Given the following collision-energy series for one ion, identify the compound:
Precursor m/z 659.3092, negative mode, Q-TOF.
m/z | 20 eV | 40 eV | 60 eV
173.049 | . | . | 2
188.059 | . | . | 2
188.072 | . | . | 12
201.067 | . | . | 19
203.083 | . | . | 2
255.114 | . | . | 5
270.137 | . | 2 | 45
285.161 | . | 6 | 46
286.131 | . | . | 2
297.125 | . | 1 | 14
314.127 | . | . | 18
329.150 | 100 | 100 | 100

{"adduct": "[2M-H]-", "fragments": "329.150 C18H21N2O4-, 297.125 C17H17N2O3-, 285.161 C17H21N2O2-, 201.067 C11H9N2O2-, 188.072 C11H10NO2-", "formula": "C18H22N2O4", "name": "2-[1-(6,7-dimethoxyquinolin-4-yl)piperidin-3-yl]acetic acid", "smiles": "COc1cc2nccc(N3CCCC(CC(=O)O)C3)c2cc1OC"}
